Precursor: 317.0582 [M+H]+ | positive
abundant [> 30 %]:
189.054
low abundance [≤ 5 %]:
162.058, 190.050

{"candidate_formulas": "C7H11ClF2N6O4 (+3.4 ppm), C12H14Cl2N4O2 (+4.9 ppm), C13H11F3N2O2S (+5.0 ppm), C18H14ClFS (+6.5 ppm); 82 CHNOPSFCl formulas within 10 ppm", "formula": "C13H11F3N2O2S", "groups": "amide; methoxy; benzene ring; thiazole; trifluoromethyl", "smiles": "COc1ccc(C(NC(=O)c2cscn2)C(F)(F)F)cc1", "instrument": "Bruker timsTOF Pro 2", "collision_energy": "20 eV"}
